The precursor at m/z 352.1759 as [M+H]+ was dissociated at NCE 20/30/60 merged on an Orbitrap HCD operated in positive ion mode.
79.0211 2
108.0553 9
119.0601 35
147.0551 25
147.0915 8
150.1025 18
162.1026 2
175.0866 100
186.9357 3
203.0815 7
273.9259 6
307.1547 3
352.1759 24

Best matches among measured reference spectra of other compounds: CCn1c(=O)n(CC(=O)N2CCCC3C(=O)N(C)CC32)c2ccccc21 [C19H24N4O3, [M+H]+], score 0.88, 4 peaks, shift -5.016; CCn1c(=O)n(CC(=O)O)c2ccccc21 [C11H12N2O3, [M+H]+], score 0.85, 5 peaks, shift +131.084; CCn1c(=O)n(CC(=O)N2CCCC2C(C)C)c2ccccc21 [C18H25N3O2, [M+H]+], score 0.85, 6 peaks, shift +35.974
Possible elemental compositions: C16H25ClF3N3 (-0.8 ppm), C19H21N5O2 (-2.6 ppm), C12H26F4N3O2P (-3.6 ppm), C13H26ClF4N3O (-4.1 ppm), C16H30FNO2S2 (-4.5 ppm); 20 CHNOPSFCl formulas within 5 ppm
Chemical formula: C19H21N5O2
Which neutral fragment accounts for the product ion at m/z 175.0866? C9H11N3O
What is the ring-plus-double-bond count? 12
Functional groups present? amide, benzene ring, imidazole, pyrimidine
Any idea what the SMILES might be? CCn1c(=O)n(CC(=O)Nc2cnc(CC3CC3)nc2)c2ccccc21
